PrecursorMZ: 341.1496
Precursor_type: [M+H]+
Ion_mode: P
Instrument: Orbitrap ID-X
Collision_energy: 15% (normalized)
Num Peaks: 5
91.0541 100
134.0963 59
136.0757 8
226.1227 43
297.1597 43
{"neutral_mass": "340.1423", "precursor_ion": "C19H21N2O4+", "fragments": "297.1597 C18H21N2O2+; 136.0757 C8H10NO+; 134.0963 C9H12N+; 91.0541 C7H7+", "neutral_losses": "CO2 (carbon dioxide) to 297.1597", "diagnostic_ions": "91.0541 = benzyl/tropylium", "formula": "C19H20N2O4", "rdbe": "11", "groups": "amide, ketone, carbamate, benzene ring", "smiles": "c1cccc(COC(=O)NC(C)C(=O)NCC(=O)c2ccccc2)c1"}
